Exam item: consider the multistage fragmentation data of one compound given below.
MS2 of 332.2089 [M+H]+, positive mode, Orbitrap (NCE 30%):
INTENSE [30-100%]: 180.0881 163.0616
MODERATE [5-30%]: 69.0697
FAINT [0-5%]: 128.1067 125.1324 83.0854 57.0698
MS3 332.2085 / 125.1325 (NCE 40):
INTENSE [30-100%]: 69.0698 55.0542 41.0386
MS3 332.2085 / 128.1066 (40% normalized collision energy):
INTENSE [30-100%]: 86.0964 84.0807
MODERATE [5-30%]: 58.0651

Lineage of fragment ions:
C17H26N5O2+, minus C8H9N5O2 gives C9H17+
C17H26N5O2+, minus C10H12N4O gives C7H14NO+
Formula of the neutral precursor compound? C17H25N5O2. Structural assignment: C1CC(C(C)C)CCC1C(=O)NCCc1nnc2c(=O)[nH]ccn12.
